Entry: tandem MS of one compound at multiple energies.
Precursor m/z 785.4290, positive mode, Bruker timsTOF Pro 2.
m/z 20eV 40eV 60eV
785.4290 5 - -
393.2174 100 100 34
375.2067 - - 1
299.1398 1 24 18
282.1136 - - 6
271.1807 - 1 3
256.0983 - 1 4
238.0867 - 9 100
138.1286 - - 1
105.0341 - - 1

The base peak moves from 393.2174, C24H29N2O3+, at the lowest energy to 238.0867, C15H12NO2+, at the highest.
1. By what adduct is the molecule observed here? [2M+H]+
2. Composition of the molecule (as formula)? C24H28N2O3
3. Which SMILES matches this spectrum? Cc1ccc(C(=O)N2CCOC3(CCCCC3)C2)cc1NC(=O)c1ccccc1
